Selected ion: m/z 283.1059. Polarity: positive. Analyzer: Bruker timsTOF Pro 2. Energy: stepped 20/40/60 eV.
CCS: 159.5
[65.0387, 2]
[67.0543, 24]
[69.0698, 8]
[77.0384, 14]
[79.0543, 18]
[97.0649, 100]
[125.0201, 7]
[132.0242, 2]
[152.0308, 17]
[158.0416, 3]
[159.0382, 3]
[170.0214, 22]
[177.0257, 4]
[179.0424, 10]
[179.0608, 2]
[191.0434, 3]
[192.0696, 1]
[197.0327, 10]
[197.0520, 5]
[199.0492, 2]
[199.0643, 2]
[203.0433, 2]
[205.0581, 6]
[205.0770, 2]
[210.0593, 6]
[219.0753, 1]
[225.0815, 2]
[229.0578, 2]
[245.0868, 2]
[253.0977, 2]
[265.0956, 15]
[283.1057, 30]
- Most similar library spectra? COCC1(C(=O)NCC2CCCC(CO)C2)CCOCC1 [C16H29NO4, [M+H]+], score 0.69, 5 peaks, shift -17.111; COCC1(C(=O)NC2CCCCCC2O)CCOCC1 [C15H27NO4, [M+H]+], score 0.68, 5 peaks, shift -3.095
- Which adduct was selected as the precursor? [M+H-CH3OH]+
- Provide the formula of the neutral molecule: C15H17F3N2O2
- Major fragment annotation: 170.0214 C8H3F3N+, 152.0308 C8H4F2N+, 97.0649 C6H9O+, 79.0543 C6H7+, 67.0543 C5H7+
- Do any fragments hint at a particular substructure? 77.0384 = phenyl
- Substance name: 3-{[(4-methoxyoxan-4-yl)methyl]amino}-4-(trifluoromethyl)benzonitrile
- Give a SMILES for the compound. C(#N)c1ccc(C(F)(F)F)c(NCC2(OC)CCOCC2)c1
